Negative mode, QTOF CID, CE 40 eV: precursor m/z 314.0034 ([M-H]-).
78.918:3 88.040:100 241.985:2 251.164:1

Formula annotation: C12H14BrNO4. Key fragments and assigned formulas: 88.040 C3H6NO2-. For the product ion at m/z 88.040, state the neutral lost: C9H7BrO2. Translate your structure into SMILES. COCC(=O)NC(CC(=O)O)c1cccc(Br)c1. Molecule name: 3-(3-bromophenyl)-3-(2-methoxyacetamido)propanoic acid.
